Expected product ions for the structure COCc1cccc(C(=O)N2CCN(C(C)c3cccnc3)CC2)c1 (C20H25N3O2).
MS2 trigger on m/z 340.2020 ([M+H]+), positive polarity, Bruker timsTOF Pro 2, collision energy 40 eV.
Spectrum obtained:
mz 77.039 intensity 5 = C6H5+
mz 78.034 intensity 6 = C5H4N+
mz 79.054 intensity 3 = C6H7+
mz 80.050 intensity 3 = C5H6N+
mz 89.039 intensity 10 = C7H5+
mz 91.054 intensity 3 = C7H7+
mz 93.058 intensity 3 = C6H7N+
mz 106.065 intensity 88 = C7H8N+
mz 108.081 intensity 29 = C7H10N+
mz 119.050 intensity 8 = C8H7O+
mz 121.065 intensity 13 = C8H9O+
mz 149.060 intensity 100 = C9H9O2+
